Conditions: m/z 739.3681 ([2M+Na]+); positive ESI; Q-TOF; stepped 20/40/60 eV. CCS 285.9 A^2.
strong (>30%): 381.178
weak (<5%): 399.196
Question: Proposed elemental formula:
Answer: C20H26N2O4
Question: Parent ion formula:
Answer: C40H52N4NaO8+
Question: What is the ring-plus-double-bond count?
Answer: 9
